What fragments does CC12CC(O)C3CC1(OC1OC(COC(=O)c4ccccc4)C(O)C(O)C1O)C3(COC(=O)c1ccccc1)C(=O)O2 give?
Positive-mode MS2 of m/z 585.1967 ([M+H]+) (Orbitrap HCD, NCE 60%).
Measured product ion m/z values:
51.023=2
53.038=3
69.033=3
77.038=3
79.054=3
81.033=8
85.028=3
95.049=15
97.028=4
105.033=100
105.070=7
109.028=2
121.065=6
123.044=3
123.080=4
133.065=9
151.075=5
